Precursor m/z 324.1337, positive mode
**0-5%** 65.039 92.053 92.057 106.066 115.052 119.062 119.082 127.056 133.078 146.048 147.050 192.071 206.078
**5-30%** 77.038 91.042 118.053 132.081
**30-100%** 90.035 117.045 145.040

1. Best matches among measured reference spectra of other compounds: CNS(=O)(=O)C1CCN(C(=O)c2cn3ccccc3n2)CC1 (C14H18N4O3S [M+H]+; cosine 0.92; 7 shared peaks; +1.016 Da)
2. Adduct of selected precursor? [M+H]+
3. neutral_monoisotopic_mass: 323.1270
4. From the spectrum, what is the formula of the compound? C18H17N3O3
5. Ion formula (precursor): C18H18N3O3+
6. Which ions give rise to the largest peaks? 145.040 C8H5N2O+; 132.081 C9H10N+; 118.053 C7H6N2+; 117.045 C7H5N2+; 106.066 C7H8N+; 91.042 C6H5N+; 90.035 C6H4N+; 77.038 C6H5+
7. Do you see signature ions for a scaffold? 77.038 = phenyl
8. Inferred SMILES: c1(NC(=O)c2ccc3[nH]ncc3c2)ccc(CC(C)C(=O)O)cc1
9. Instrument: Bruker timsTOF Pro 2
10. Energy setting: 60 eV
11. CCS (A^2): 176.8
